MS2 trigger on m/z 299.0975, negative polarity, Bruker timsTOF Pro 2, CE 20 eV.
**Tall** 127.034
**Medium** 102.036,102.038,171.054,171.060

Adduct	[M-H]-
Formula	C15H16N4OS
Smiles	Cc1nc(CNC(=O)NC(C)c2ccc(C#N)cc2)cs1
Name	1-[1-(4-cyanophenyl)ethyl]-3-[(2-methyl-1,3-thiazol-4-yl)methyl]urea
